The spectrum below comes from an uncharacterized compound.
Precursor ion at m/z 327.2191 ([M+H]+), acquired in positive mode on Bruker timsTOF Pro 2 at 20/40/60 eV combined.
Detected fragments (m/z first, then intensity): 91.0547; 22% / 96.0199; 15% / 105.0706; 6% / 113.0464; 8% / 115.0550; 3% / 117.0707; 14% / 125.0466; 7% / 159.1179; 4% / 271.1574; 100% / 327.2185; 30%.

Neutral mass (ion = [M+H]+): 327.2191 - 1.0073 = 326.2118 Da.
18 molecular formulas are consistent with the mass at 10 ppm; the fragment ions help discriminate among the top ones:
C16H27FN4O2 +0.1 ppm, 42%
C11H28ClFN8 +2.7 ppm, 58%
C19H26N4O +3.6 ppm, 100%
C15H31FO6 +4.2 ppm, 56%
C9H24F2N10O +4.8 ppm, 58%
Assigned: C19H26N4O; ppm error +3.6; rings + double bonds 9.
Assigned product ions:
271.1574 C15H19N4O+, loss of butene (C4H8)
159.1179 C12H15+, loss of C7H12N4O
125.0466 C4H5N4O+, loss of C15H22
117.0707 C9H9+, loss of C10H18N4O
105.0706 C8H9+, loss of C11H18N4O
96.0199 C3H2N3O+, loss of C16H25N
91.0547 C7H7+, loss of C12H20N4O
Fragmentation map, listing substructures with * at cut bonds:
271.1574 *n1cnc(C(=O)N2CCCC(C)(c3ccccc3)C2)n1
159.1179 *CCCC(C)(C*)c1ccccc1
105.0706 *C(*)(C)c1ccccc1
96.0199 *C(=O)c1ncn(*)n1
The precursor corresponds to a C19H26N4O species with structure CC1(c2ccccc2)CCCN(C(=O)c2ncn(C(C)(C)C)n2)C1.
